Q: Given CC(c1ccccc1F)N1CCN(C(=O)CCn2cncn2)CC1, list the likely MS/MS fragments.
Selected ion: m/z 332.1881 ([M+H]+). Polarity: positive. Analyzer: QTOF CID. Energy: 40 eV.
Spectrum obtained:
77.039 7
87.092 5
98.060 3
103.055 47
113.072 8
123.061 100
124.051 2
141.102 60
